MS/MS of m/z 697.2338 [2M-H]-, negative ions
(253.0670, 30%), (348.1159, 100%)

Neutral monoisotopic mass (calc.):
349.1209
What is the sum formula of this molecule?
C15H19N5O3S
Instrument:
Bruker timsTOF Pro 2
CE:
20/40/60 eV combined
Collision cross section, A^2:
248.8
